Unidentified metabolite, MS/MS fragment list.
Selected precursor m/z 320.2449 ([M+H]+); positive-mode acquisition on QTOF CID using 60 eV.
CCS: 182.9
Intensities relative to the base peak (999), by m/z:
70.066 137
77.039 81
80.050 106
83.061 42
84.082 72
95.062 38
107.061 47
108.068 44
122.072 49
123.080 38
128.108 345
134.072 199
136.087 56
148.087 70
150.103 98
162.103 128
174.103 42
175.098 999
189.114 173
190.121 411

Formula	C17H29N5O
Groups	tertiary amine; aniline nitrogen; piperazine; morpholine; pyrazole
Smiles	CC1COCCN1CCN1CCN(c2cc(C3CC3)n[nH]2)CC1
